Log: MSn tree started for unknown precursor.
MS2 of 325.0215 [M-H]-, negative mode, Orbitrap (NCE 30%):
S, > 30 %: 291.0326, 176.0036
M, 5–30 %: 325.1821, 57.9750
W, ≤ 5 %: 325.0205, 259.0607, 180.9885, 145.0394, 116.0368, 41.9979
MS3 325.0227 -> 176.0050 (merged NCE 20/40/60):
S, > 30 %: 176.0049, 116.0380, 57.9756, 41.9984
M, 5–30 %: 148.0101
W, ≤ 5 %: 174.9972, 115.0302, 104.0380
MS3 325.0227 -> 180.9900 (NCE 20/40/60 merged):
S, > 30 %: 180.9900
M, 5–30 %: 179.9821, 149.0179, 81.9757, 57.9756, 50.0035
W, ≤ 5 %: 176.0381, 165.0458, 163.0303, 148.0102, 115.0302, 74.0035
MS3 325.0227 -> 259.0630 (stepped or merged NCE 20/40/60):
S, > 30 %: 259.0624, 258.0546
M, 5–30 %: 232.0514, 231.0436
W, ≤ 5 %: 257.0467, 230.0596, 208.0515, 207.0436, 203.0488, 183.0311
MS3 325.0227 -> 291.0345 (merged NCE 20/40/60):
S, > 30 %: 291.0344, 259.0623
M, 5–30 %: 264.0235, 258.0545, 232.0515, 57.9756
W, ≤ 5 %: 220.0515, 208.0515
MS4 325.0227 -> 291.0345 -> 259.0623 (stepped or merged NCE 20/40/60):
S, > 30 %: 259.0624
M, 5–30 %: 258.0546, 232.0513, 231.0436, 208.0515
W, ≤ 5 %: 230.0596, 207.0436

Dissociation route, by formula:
C15H9N4OS2- -(C7H5N2S)-> C8H4N2OS-
C15H9N4OS2- -(C8H4N2O)-> C7H5N2S2-
C15H9N4OS2- -(H2S)-> C15H7N4OS- -(S)-> C15H7N4O-
What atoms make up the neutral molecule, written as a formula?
C15H10N4OS2
Please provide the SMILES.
O=c1nc(SCc2cccc3nsnc23)[nH]c2ccccc12
